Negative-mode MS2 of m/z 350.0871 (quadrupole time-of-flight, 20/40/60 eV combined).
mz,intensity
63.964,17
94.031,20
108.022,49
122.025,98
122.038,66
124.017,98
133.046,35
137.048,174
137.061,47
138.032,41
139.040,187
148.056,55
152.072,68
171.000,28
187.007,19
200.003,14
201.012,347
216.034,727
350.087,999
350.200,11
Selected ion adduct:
[M-H]-
Possible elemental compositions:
C17H18FNO4S (+0.9 ppm), C17H19ClFN3S (-8.1 ppm), C11H18ClF4N3O3 (-8.3 ppm); 91 CHNOPSFCl formulas within 10 ppm
Composition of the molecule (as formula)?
C17H18FNO4S
Write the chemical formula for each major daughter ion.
216.034 C8H10NO4S-, 148.056 C9H7FN-, 137.061 C8H9O2-, 133.046 C9H6F-, 122.038 C7H6O2-
Top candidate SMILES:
COc1cc(OC)cc(S(=O)(=O)NC2CCc3cc(F)ccc32)c1
State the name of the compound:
N-(5-fluoro-2,3-dihydro-1H-inden-1-yl)-3,5-dimethoxybenzene-1-sulfonamide
